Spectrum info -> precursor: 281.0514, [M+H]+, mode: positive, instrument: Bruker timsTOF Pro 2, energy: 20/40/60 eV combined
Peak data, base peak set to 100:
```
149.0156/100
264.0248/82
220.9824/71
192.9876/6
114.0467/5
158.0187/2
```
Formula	C13H13ClN2OS
Smiles	NCCNC(=O)c1ccc(-c2ccc(Cl)cc2)s1
